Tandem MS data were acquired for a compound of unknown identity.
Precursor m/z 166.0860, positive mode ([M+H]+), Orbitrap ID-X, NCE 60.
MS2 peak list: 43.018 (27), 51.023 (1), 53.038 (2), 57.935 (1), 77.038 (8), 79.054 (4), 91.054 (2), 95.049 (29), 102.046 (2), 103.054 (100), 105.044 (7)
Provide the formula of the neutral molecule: C9H11NO2. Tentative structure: CC(N)(C(=O)O)c1ccccc1.
